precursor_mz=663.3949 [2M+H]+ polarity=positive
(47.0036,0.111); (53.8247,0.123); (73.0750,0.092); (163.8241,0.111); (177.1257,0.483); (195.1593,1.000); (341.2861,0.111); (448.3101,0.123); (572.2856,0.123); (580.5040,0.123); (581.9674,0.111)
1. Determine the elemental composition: C15H29N3O3S
2. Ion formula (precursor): C30H59N6O6S2+
3. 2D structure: N1(C(=O)NCCS(=O)(=O)NC)CCCC2(CCCCC2)CC1
4. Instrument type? Bruker timsTOF Pro 2
5. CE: 60 eV
6. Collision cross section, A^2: 247.1
